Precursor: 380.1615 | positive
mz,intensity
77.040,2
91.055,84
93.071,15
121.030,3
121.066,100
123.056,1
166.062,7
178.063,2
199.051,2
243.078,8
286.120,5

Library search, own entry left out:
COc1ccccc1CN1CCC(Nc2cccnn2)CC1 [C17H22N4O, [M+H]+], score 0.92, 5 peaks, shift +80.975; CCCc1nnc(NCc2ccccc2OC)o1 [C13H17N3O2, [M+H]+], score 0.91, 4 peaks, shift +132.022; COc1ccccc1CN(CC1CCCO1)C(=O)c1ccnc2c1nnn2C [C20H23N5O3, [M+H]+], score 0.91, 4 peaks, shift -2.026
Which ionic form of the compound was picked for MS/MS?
[M+H]+
Enter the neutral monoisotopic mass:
379.1532
State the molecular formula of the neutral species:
C21H21N3O4
What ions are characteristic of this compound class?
91.055 = benzyl/tropylium; 77.040 = phenyl
Propose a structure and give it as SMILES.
COc1ccccc1CNC(=O)c1ccc(=O)n(CCOc2ccccc2)n1
Instrument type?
Bruker timsTOF Pro 2
CE:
40 eV
CCS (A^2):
186.0
